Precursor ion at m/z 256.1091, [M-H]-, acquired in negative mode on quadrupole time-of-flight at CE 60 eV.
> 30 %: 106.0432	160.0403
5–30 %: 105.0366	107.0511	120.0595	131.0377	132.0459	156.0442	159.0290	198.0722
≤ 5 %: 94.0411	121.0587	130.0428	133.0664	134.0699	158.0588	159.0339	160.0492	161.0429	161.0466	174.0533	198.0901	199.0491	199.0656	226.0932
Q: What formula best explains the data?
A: C14H15N3O2
Q: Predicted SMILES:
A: Cc1ccc(C(=O)N2CCCc3n[nH]cc32)cc1O
Q: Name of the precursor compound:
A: 2-methyl-5-{2H,4H,5H,6H,7H-pyrazolo[4,3-b]pyridine-4-carbonyl}phenol
